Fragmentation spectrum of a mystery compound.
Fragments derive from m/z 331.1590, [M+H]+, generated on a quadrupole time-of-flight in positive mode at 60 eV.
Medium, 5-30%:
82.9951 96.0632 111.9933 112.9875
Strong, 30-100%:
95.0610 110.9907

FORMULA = C17H22N4OS
SMILES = Cn1ccnc1CN(C(=O)c1cccs1)C1CC12CCNCC2
